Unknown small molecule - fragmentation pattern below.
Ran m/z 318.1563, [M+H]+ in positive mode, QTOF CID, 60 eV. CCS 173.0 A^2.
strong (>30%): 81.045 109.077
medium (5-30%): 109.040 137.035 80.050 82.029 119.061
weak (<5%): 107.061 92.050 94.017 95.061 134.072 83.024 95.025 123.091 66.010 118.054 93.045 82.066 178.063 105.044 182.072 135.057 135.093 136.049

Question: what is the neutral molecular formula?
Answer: C15H19N5O3
Question: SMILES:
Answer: CCn1cc(C2OCCC2NC(=O)c2ccc(OC)nn2)cn1
